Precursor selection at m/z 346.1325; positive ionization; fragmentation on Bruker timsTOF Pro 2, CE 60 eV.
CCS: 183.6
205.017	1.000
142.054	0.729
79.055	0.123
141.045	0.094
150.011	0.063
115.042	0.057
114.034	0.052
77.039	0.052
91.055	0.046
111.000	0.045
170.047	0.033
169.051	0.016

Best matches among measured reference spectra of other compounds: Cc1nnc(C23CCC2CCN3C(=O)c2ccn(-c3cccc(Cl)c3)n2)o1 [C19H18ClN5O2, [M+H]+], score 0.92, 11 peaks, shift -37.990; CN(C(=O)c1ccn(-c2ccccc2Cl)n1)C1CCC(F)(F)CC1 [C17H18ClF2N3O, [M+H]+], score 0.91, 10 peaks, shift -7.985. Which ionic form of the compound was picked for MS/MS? [M+H]+. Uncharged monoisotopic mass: 345.1244. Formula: C18H20ClN3O2. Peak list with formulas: 205.017 C10H6ClN2O+; 141.045 C9H5N2+; 111.000 C6H4Cl+; 91.055 C7H7+; 79.055 C6H7+; 77.039 C6H5+. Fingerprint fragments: 77.039 = phenyl. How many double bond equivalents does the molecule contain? 10. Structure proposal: O=C(c1ccn(-c2ccc(Cl)cc2)n1)N1CCC(O)C12CCCC2.
